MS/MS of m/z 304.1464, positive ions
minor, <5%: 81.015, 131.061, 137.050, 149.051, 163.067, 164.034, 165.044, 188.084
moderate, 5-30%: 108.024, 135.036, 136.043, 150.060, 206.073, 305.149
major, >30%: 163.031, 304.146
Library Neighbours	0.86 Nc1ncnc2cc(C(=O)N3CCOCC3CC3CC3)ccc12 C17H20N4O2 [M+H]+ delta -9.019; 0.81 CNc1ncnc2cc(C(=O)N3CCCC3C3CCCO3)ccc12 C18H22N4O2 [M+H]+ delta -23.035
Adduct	[M+H]+
Candidate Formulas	C16H18FN3O2 (+2.7 ppm), C11H24F2NO4P (-6.5 ppm), C11H21N5O3S (+8.6 ppm); 27 CHNOPSFCl formulas within 10 ppm
Formula	C16H18FN3O2
Smiles	CC1(C2CC2)COCCN1C(=O)c1ccc2[nH]cnc2c1F
Instrument	Bruker timsTOF Pro 2
Collision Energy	20/40/60 eV combined
Ccs	178.1
